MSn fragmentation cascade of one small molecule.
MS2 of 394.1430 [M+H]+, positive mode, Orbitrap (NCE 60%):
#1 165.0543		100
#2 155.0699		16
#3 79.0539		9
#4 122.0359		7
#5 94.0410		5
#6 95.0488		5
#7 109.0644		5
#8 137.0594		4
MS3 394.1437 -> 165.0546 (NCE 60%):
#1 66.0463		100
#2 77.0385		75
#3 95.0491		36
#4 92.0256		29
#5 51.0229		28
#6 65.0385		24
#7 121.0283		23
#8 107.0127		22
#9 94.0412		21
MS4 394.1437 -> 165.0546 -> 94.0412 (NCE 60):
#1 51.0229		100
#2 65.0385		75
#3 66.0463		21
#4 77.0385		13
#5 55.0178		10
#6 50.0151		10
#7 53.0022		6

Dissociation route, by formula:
C18H24N3O5S+ -(C9H15N3O2S)-> C9H9O3+ -(C3H3O2)-> C6H6O+
Deduce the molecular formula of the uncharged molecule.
C18H23N3O5S
Enter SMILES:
c1cn(C)c(S(=O)(=O)C2CCN(C(=O)c3ccc(OC)c(OC)c3)CC2)n1
